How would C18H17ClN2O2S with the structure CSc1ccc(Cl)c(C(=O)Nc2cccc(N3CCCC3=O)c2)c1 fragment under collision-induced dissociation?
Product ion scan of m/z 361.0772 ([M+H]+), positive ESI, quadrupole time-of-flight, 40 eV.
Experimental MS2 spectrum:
<Mz>121.0116 122.0194 132.0452 156.9883 160.0765 178.0865 184.9832 203.0827 343.0668</Mz>
<rel_int>8 7 4 20 25 4 100 6 20</rel_int>
Ion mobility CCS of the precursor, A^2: 186.6
